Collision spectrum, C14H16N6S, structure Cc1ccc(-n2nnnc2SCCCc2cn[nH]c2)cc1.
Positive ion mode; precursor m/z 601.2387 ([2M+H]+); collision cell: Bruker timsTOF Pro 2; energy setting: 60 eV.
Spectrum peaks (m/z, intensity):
mz | Relative [%]
:--- | :---
81.045 | 10
95.061 | 10
109.076 | 7
113.017 | 38
114.038 | 19
141.048 | 100
165.048 | 15
Collision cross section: 254.0
